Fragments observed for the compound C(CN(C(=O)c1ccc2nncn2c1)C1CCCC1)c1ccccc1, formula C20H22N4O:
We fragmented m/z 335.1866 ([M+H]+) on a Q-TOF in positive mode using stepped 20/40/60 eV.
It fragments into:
    93.045 4.9
    96.056 11.3
    105.070 8.0
    118.040 7.7
    119.048 39.3
    120.056 22.1
    146.035 2.7
    148.051 39.5
    163.062 5.9
    175.062 2.4
    188.144 6.5
    267.125 23.8
    335.187 100.0
Collision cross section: 180.0
